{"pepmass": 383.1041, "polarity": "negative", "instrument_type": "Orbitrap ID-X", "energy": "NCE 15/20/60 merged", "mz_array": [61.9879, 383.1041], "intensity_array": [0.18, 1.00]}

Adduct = [M+Cl]-
Formula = C17H21ClN4O2
